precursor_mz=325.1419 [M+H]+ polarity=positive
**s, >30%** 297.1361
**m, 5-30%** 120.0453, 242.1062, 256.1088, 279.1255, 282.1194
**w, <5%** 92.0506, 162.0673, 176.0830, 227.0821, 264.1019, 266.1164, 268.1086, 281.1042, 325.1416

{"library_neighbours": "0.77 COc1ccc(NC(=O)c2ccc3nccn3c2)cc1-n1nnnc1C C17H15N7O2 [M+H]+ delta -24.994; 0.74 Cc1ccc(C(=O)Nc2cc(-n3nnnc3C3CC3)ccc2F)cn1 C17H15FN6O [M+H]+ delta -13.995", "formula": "C16H16N6O2", "fragments": "120.0453 C7H6NO+", "smiles": "COc1ccc(NC(=O)c2ccc(C)nc2)cc1-n1nnnc1C", "instrument": "Bruker timsTOF Pro 2", "collision_energy": "20 eV", "ccs": "173.6"}
